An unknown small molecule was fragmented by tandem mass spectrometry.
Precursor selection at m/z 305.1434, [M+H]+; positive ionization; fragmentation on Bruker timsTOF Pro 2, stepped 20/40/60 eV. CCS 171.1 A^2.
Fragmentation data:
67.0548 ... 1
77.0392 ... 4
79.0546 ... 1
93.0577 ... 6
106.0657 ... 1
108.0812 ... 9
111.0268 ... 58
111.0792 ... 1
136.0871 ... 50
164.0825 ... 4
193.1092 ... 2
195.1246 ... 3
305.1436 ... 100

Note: [M+H]+ assumed; M = 305.1434 - 1.0073 = 304.1361 Da.
Taking C15H20N4OS from the 32 candidates at 10 ppm (+1.1 ppm error, RDBE 8).
Observed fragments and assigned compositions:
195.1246 C9H15N4O+, loss of C6H6S
164.0825 C8H10N3O+, loss of C7H11NS
136.0871 C7H10N3+, loss of C8H11NOS
111.0268 C6H7S+, loss of C9H14N4O
108.0812 C7H10N+, loss of C8H11N3OS
93.0577 C6H7N+, loss of C9H14N3OS
Product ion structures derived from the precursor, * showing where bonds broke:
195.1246 *N(C)C(=O)C1CCc2nnn(C)c2C1
164.0825 *C(=O)C1CCc2nnn(C)c2C1
136.0871 *C1CCc2nnn(C)c2C1
111.0268 *Cc1sccc1C
Identity: N,1-dimethyl-N-[(3-methylthiophen-2-yl)methyl]-4,5,6,7-tetrahydro-1H-1,2,3-benzotriazole-6-carboxamide, C15H20N4OS, structure Cc1ccsc1CN(C)C(=O)C1CCc2nnn(C)c2C1.
